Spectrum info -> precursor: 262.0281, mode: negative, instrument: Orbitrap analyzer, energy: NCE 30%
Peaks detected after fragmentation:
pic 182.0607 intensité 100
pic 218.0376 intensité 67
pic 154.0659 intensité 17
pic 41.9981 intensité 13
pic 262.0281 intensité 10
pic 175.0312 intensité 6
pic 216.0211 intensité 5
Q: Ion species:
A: [M-H]-
Q: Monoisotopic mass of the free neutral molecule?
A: 263.0349
Q: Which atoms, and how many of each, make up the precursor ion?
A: C13H9ClNO3-
Q: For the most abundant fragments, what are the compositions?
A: 218.0376 C12H9ClNO-; 216.0211 C12H7ClNO-; 182.0607 C12H8NO-; 154.0659 C11H8N-; 41.9981 CNO-
Q: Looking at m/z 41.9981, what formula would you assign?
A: CNO-
Q: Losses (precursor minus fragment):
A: CO2 (carbon dioxide) to 218.0376, CH2O2 (formic acid (or H2O + CO)) to 216.0211
Q: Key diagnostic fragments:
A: 41.9981 = cyanate
Q: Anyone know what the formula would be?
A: C13H10ClNO3
Q: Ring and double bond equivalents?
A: 9
Q: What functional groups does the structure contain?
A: carboxylic acid, benzene ring, pyridine, aryl chloride
Q: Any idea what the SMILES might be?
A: O=C(O)c1ccc(=O)n(Cc2ccccc2Cl)c1
